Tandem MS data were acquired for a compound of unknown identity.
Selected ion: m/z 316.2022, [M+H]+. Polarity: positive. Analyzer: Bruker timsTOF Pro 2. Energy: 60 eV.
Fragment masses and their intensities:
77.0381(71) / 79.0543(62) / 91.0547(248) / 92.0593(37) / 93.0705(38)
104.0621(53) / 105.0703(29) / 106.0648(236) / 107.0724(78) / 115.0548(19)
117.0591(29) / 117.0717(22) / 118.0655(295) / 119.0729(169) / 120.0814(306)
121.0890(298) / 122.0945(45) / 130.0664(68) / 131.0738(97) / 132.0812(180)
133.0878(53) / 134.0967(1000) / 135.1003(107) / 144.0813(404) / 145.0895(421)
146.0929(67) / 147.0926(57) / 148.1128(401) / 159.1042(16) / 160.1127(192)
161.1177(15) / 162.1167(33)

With [M+H]+ as the ion type, we get M = 316.2022 - 1.0073 = 315.1949.
Mass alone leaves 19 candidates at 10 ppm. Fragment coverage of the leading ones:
C18H25N3O2 +0.8 ppm, 97%
C11H25N9S -1.4 ppm, 83%
C11H22FN9O +5.7 ppm, 90%
C14H21N9 +9.3 ppm, 93%
Fragment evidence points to C18H25N3O2; deviation +0.8 ppm, 8 rings plus double bonds.
Consistent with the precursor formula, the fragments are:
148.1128 C10H14N+, loss of C8H12N2O2
145.0895 C10H11N+, loss of C8H15N2O2
144.0813 C10H10N+, loss of C8H16N2O2
134.0967 C9H12N+, loss of C9H14N2O2
121.0890 C8H11N+, loss of C10H15N2O2
120.0814 C8H10N+, loss of C10H16N2O2
118.0655 C8H8N+, loss of C10H18N2O2
Fragment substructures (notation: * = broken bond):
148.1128 *c1ccccc1N(C)CC(*)C
145.0895 *c1ccccc1N(C)CC(*)C
144.0813 *c1ccccc1N(C)CC(*)C
134.0967 *Cc1ccccc1N(C)C*
Taken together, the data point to C1(NC(=O)N2Cc3ccccc3N(C)CC2C)CC2CCC1O2 (C18H25N3O2).
